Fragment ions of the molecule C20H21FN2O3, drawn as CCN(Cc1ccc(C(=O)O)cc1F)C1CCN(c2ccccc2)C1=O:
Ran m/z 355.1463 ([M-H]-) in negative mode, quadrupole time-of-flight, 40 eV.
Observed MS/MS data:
large [>30%]: [132.0822 [C9H10N-] / 160.0770 [C10H10NO-]]
medium [5-30%]: [109.0465 [C7H6F-] / 116.0512 / 158.0615 [C10H8NO-] / 162.0368 [C9H5FNO-] / 201.1020 [C12H13N2O-] / 281.1087]
small [<5%]: [89.0394 [C7H5-] / 92.0510 [C6H6N-] / 108.0386 [C7H5F-] / 118.0676 / 128.0502 [C9H6N-] / 130.0652 [C9H8N-]]
CCS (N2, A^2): 192.2
